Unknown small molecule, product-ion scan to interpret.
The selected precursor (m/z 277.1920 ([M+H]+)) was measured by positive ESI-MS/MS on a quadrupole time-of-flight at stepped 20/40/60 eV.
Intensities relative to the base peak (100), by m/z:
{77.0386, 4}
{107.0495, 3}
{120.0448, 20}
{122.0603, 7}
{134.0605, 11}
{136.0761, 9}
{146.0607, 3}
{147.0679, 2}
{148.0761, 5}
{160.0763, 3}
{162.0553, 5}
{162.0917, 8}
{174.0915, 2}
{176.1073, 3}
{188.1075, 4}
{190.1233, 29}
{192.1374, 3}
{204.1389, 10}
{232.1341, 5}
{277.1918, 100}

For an [M+H]+ ion, the uncharged species has mass 277.1920 - 1.0073 = 276.1847 Da.
Neutral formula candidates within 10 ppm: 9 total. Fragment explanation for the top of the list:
C9H24N8S +0.9 ppm, 3%
C14H29O3P -2.6 ppm, 0%
C16H24N2O2 +3.4 ppm, 98%
C11H25ClN6 +6.5 ppm, 56%
C9H21FN8O +9.0 ppm, 47%
Result: C16H24N2O2 explains the most MS/MS signal at +3.4 ppm, RDBE 6.
Interpretation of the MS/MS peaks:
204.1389 C13H18NO+, loss of C3H7NO
190.1233 C12H16NO+, loss of C4H9NO
162.0917 C10H12NO+, loss of C6H13NO
136.0761 C8H10NO+, loss of C8H15NO
134.0605 C8H8NO+, loss of C8H17NO
122.0603 C7H8NO+, loss of C9H17NO
120.0448 C7H6NO+, loss of C9H19NO
Parts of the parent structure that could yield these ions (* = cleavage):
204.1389 *COc1ccccc1N1CCCC(C)C1
190.1233 *Oc1ccccc1N1CCCC(C)C1
Taken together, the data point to c1ccc(N2CCCC(C)C2)c(OCC(=O)NCC)c1 (C16H24N2O2).
